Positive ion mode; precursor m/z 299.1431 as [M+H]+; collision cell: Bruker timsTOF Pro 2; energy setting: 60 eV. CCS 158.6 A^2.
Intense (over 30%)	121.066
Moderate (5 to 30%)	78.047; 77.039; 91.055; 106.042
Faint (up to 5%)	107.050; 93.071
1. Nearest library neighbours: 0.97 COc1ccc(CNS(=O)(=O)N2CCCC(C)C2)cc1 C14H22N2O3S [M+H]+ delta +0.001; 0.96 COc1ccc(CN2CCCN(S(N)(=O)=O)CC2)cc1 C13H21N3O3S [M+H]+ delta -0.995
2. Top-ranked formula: C14H22N2O3S
3. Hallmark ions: 121.066 = methoxybenzyl, 91.055 = benzyl/tropylium, 77.039 = phenyl
4. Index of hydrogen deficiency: 5
5. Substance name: N-[(4-methoxyphenyl)methyl]-2-methylpiperidine-1-sulfonamide
6. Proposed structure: COc1ccc(CNS(=O)(=O)N2CCCCC2C)cc1
